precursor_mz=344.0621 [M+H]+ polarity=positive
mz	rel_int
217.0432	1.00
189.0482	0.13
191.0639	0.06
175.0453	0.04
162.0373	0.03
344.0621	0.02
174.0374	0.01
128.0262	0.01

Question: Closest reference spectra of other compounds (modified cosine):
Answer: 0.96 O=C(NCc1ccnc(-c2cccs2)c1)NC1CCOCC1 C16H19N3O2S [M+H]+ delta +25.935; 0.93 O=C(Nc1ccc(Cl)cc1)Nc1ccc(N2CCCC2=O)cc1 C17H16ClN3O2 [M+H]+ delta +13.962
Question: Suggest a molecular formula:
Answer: C17H14ClN3OS
Question: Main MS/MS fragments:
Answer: 217.0432 C11H9N2OS+; 191.0639 C10H11N2S+; 189.0482 C10H9N2S+; 175.0453 C10H9NS+; 162.0373 C9H8NS+
Question: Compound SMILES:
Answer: c1(NC(=O)NCc2ccnc(-c3cccs3)c2)ccccc1Cl
Question: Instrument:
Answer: Orbitrap ID-X
Question: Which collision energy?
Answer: NCE 45%
